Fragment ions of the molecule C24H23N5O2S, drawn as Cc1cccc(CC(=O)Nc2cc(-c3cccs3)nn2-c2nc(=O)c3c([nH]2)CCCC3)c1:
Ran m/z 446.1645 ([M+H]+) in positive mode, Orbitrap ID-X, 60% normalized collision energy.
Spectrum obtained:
S > 30 %: 314.1071 105.0698 166.0434 149.0709 | M 5–30 %: 166.0976 | W ≤ 5 %: 79.0540
